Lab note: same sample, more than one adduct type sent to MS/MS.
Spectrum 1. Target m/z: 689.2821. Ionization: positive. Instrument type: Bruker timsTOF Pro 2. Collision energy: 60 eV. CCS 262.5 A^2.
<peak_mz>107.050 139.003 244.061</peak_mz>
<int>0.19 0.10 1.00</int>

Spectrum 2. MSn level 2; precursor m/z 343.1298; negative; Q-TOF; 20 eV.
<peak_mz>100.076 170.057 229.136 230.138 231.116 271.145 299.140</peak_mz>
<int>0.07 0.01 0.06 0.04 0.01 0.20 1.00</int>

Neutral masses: 344.1374 from 689.2821 as [2M+H]+, 344.1371 from 343.1298 as [M-H]-.
Question: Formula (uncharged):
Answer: C18H20N2O5
Question: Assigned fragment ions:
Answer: from the [M-H]- precursor, 299.140 C17H19N2O3-; 271.145 C16H19N2O2-; 229.136 C14H17N2O-; 100.076 C5H10NO-
Question: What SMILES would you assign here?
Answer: c1cc(NC(=O)c2cc(C(=O)O)co2)ccc1CN(C(C)=O)C(C)C
